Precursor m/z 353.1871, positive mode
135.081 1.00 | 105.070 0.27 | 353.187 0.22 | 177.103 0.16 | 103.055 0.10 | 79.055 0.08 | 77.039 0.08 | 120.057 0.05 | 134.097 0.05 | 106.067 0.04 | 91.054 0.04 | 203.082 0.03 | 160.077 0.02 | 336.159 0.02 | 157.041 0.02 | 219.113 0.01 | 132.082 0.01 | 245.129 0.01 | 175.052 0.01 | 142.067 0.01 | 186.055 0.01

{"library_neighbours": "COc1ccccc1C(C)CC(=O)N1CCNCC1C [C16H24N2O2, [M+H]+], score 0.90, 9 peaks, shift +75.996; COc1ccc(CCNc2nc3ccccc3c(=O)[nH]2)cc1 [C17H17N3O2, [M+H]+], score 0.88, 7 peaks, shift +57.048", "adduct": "[M+H]+", "neutral_mass": "352.1787", "formula": "C21H24N2O3", "fragments": "177.103 C10H13N2O+, 135.081 C9H11O+, 105.070 C8H9+", "rdbe": "11", "smiles": "COc1ccc(C(C)CC(=O)N2CCCc3c(C(N)=O)cccc32)cc1", "instrument": "Bruker timsTOF Pro 2", "collision_energy": "20/40/60 eV combined", "ccs": "188.7"}
